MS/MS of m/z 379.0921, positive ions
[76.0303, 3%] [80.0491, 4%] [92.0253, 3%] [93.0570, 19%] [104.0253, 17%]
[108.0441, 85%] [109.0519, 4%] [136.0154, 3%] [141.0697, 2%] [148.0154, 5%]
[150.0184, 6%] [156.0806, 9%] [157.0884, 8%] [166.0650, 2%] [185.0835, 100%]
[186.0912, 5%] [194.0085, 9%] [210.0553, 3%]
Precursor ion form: [M+H]+
Top-ranked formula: C20H14N2O6
Which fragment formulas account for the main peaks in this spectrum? 194.0085 C8H4NO5+, 185.0835 C12H11NO+, 108.0441 C6H6NO+, 104.0253 C7H4O+, 93.0570 C6H7N+
Compound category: Benzene and substituted derivatives / Anilides
SMILES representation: O=C(Nc1ccc(Oc2ccccc2)cc1)c1cccc([N+](=O)[O-])c1C(=O)O
Which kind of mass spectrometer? Orbitrap ID-X
Which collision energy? NCE 60
